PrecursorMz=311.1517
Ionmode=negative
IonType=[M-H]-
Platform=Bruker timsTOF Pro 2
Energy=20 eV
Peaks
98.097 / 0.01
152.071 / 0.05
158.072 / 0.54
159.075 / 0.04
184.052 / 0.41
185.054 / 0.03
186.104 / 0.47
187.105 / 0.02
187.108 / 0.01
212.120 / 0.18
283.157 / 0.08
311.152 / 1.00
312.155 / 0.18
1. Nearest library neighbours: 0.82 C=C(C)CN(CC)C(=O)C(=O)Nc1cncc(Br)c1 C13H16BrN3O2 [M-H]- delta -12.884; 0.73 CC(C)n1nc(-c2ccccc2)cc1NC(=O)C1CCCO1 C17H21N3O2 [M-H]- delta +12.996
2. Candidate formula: C17H20N4O2
3. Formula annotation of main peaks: 283.157 C16H19N4O-, 184.052 C10H6N3O-, 158.072 C9H8N3-, 152.071 C8H10NO2-
4. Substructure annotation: amide, benzene ring, imidazole
5. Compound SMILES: c1(NC(=O)C(=O)N(CC)CC(=C)C)cccc(-n2ccnc2)c1
